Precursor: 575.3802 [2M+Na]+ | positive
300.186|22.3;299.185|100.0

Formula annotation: C15H24N4O. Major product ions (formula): 299.185 C15H24N4NaO+. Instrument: Bruker timsTOF Pro 2. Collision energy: 40 eV. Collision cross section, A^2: 239.4.
